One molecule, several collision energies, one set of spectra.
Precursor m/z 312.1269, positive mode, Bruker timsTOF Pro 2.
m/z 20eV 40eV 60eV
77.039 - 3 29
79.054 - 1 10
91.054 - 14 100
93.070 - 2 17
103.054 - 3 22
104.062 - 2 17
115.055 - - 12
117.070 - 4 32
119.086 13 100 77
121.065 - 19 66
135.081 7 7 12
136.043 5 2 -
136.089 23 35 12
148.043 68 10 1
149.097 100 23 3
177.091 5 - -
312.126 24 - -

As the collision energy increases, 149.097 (C10H13O+) gives way to 91.054 (C7H7+) as the dominant ion.
1. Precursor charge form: [M+H]+
2. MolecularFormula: C15H21NO4S
3. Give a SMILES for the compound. Cc1cc(C)c(OCC(=O)NC2CCS(=O)(=O)C2)c(C)c1
